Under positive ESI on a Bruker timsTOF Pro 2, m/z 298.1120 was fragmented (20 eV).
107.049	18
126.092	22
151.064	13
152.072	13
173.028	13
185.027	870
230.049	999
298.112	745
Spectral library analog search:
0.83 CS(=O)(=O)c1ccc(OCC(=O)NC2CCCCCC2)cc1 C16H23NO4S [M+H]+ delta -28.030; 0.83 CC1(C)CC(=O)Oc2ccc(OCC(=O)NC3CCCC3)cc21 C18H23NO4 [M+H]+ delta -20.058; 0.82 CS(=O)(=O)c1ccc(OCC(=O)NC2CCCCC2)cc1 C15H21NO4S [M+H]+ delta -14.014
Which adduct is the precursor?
[M+H]+
Give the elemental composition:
C14H19NO4S
Which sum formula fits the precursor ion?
C14H20NO4S+
Single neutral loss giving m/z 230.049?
C5H8
Notes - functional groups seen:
amide, sulfone, benzene ring
Proposed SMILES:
CS(=O)(=O)c1ccc(OCC(=O)NC2CCCC2)cc1
